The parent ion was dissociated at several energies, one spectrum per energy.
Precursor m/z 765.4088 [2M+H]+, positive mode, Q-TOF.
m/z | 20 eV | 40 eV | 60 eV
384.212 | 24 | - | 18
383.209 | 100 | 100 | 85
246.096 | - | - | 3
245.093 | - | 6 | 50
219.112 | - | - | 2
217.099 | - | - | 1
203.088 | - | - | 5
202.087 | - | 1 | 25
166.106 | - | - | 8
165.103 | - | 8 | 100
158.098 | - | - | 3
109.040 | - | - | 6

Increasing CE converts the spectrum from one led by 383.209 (C21H27N4O3+) to one led by 165.103 (C9H13N2O+).
Fragments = 383.209 C21H27N4O3+; 245.093 C13H13N2O3+; 202.087 C12H12NO2+; 165.103 C9H13N2O+
Formula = C21H26N4O3
Smiles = Cc1c(C(=O)N2CCc3c(cccc3N3CCOC3=O)C2)cnn1CC(C)C
